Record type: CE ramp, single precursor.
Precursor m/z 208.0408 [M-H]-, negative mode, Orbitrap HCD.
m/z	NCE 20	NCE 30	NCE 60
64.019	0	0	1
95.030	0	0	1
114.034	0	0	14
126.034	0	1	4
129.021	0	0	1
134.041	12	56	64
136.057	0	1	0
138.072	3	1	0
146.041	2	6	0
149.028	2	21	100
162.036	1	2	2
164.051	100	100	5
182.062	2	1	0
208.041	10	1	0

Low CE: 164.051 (C9H7FNO-) most intense. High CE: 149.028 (C8H4FNO-) most intense.
Main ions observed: 164.051 C9H7FNO-; 149.028 C8H4FNO-; 134.041 C8H5FN-; 114.034 C8H4N-. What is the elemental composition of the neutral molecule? C10H8FNO3. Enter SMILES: O=C(O)CN1C(=O)Cc2cc(F)ccc21. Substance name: 2-(5-Fluoro-2-oxo-3H-indol-1-yl)acetic acid.
